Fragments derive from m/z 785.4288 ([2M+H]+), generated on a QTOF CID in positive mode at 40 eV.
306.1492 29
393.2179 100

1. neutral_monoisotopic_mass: 392.2100
2. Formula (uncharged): C24H28N2O3
3. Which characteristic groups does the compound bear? amide, tertiary amine, benzene ring, morpholine, furan
4. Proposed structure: Cc1ccc2c(CC(=O)NCc3ccc(CN4CCOCC4)cc3)coc2c1C
